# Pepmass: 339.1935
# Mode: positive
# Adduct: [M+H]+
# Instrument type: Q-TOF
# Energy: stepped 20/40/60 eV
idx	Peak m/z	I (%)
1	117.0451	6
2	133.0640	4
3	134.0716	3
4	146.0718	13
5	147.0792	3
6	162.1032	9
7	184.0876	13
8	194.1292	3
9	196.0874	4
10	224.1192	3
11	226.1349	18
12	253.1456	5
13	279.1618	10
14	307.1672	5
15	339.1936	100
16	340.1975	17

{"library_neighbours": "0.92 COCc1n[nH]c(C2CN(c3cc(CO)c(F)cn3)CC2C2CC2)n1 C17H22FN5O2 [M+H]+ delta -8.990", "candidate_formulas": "C17H26F4O2 (-2.0 ppm), C18H22N6O (+2.1 ppm), C16H27N4O2P (-2.8 ppm), C14H28ClFN4O2 (-6.7 ppm), C15H32ClN2O2P (-8.2 ppm); 35 CHNOPSFCl formulas within 10 ppm", "formula": "C18H22N6O", "precursor_ion": "C18H23N6O+", "neutral_losses": "CH4O (methanol) to 307.1672", "groups": "methoxy, nitrile, pyridine, pyrrolidine", "smiles": "COCc1n[nH]c(C2CN(c3ccc(C#N)c(C)n3)CC2C2CC2)n1"}
